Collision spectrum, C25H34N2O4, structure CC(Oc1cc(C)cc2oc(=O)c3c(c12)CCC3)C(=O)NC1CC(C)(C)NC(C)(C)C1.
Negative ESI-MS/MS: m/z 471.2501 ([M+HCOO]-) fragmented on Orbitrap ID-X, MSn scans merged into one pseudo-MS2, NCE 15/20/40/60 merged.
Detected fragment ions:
44.9977 [14] 215.0711 [100][C13H11O3-] 353.2231 [4][C22H29N2O2-] 425.2442 [16][C25H33N2O4-]
